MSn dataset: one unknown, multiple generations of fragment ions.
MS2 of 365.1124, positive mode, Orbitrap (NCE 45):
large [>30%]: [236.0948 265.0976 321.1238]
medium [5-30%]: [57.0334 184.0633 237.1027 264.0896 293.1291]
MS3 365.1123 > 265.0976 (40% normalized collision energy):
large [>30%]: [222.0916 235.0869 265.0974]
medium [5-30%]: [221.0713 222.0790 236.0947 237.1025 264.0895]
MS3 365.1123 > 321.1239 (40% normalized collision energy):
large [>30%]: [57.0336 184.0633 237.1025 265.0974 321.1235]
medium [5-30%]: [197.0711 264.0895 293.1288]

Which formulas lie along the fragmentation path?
C20H17N2O5+ -(C4H4O3)-> C16H13N2O2+
C20H17N2O5+ -(CO2)-> C19H17N2O3+
- Which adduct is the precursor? [M+H]+
- What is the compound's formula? C20H16N2O5
- Molecule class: Alkaloids and derivatives > Camptothecins
- In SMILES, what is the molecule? CCC1(O)C(=O)OCc2c1cc1n(c2=O)Cc2cc3c(O)cccc3nc2-1
- Name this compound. 10-Hydroxycamptothecin
